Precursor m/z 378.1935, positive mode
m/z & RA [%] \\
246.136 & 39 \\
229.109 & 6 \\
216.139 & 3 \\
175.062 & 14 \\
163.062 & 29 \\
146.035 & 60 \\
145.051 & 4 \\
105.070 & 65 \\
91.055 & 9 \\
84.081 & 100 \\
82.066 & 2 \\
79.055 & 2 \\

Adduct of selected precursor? [M+H]+
What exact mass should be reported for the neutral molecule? 377.1852
Candidate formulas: C21H23N5O2 (+2.8 ppm), C13H30F2N3O5P (-7.7 ppm), C14H28FN7S2 (+8.1 ppm); 60 CHNOPSFCl formulas within 10 ppm
Neutral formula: C21H23N5O2
Elucidated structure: C(=O)(NC1CCN(C(=O)CCc2ccccc2)CC1)c1cccc2nn[nH]c12
MS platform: Bruker timsTOF Pro 2
CE: 40 eV
Collision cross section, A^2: 193.6
